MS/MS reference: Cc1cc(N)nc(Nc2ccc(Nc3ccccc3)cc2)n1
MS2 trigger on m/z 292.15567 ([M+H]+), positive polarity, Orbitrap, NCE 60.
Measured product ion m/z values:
strong (>30%): 199.09753 [C11H11N4+]
medium (5-30%): 83.05997 168.08049 [C12H10N+] 169.08833 [C12H11N+] 184.09921 [C12H12N2+]
weak (<5%): 167.07265 [C12H9N+] 183.07834 [C11H9N3+] 183.09177 [C12H11N2+] 200.10535 [C11H12N4+] 210.10231 292.15604 [C17H18N5+]
